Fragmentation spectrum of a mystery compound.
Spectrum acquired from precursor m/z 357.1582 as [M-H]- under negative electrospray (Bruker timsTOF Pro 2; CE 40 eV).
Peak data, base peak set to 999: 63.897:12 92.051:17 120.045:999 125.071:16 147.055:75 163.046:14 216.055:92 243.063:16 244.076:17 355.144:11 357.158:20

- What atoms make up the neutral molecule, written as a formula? C18H22N4O4
- RDB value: 10
- Molecule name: 7-{2-[(3-methoxypyrrolidin-1-yl)methyl]-1,3-oxazole-4-carbonyl}-5,6,7,8-tetrahydro-2,7-naphthyridin-1-ol
- Structure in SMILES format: COC1CCN(Cc2nc(C(=O)N3CCc4ccnc(O)c4C3)co2)C1
